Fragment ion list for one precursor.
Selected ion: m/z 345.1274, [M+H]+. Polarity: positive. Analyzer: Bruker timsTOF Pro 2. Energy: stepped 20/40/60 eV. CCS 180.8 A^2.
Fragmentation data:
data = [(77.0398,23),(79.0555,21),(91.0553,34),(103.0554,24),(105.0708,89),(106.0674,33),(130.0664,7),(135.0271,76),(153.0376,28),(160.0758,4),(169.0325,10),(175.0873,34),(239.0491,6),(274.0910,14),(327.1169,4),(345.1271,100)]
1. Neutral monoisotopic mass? 344.1195
2. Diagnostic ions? 91.0553 = benzyl/tropylium, 77.0398 = phenyl
3. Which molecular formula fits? C18H20N2O3S
4. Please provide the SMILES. CCc1ccccc1S(=O)(=O)NC1CCN(c2ccccc2)C1=O
